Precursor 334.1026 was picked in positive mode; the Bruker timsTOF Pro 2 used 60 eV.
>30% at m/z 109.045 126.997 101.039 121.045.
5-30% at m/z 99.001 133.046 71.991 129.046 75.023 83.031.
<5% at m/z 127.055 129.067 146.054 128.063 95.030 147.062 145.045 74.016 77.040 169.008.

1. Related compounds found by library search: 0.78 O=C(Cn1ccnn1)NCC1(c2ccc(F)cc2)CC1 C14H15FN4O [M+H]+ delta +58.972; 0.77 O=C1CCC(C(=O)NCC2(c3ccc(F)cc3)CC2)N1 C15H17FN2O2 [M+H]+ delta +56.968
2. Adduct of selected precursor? [M+H]+
3. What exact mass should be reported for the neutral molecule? 333.0947
4. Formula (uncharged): C16H16FN3O2S
5. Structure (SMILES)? CC(=O)Nc1nc(C(=O)NCC2(c3ccc(F)cc3)CC2)cs1
